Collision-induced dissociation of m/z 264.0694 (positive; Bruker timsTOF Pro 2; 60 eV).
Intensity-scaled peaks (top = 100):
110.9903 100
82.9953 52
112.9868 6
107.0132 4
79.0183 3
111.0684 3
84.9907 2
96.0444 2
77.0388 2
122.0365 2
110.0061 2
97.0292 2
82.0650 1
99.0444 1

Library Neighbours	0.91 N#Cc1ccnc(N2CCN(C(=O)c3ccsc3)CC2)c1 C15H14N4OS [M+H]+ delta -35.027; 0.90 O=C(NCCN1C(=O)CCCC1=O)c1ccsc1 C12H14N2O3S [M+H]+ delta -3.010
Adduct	[M+H]+
Formula	C13H13NO3S
Fragments	110.9903 C5H3OS+, 82.9953 C4H3S+
Smiles	COc1cc(NC(=O)c2ccsc2)cc(OC)c1
